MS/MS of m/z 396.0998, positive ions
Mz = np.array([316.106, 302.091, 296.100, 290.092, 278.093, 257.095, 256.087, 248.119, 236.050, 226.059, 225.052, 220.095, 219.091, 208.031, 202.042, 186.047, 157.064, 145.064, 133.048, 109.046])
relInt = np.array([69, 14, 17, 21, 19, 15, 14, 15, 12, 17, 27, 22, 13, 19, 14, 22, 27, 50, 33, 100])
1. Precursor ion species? [M+H]+
2. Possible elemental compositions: C18H16F3N3O2S (+2.5 ppm), C16H27ClNO2PS2 (+4.0 ppm), C18H22NO5PS (-7.9 ppm); 177 CHNOPSFCl formulas within 10 ppm
3. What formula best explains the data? C18H16F3N3O2S
4. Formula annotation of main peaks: 316.106 C17H13F3N3+, 226.059 C10H7F3N3+
5. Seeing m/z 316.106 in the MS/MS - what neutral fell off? CH4O2S
6. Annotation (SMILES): CS(=O)(=O)c1ccc2ncnc(NC(Cc3ccccc3)C(F)(F)F)c2c1
7. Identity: 6-methanesulfonyl-N-(1,1,1-trifluoro-3-phenylpropan-2-yl)quinazolin-4-amine
8. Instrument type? Bruker timsTOF Pro 2
9. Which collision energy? 60 eV
10. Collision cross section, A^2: 185.4
